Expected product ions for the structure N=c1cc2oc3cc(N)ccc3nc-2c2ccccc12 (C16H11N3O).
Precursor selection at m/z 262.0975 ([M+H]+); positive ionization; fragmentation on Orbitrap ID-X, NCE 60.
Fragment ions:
-----
106.0648 → 13
190.0650 → 10
217.0761 → 7 (C15H9N2+)
218.0838 → 5 (C15H10N2+)
220.0870 → 8
233.0949 → 6 (C15H11N3+)
245.0710 → 33 (C16H9N2O+)
262.0975 → 100 (C16H12N3O+)
-----
